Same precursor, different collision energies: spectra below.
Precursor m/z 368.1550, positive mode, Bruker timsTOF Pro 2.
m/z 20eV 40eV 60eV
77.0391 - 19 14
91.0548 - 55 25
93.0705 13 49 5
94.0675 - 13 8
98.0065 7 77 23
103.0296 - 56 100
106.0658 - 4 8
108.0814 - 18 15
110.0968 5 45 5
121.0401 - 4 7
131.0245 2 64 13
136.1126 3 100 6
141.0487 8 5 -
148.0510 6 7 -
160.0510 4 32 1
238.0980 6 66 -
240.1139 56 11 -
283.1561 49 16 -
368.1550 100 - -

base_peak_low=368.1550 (C19H22N5OS+); base_peak_high=103.0296 (C6H3N2+)
adduct	[M+H]+
formula	C19H21N5OS
smiles	n1cc(C#N)ccc1C(=O)N1CCC2(CC1)CC2N(C)Cc1nccs1
name	6-(1-{methyl[(1,3-thiazol-2-yl)methyl]amino}-6-azaspiro[2.5]octane-6-carbonyl)pyridine-3-carbonitrile
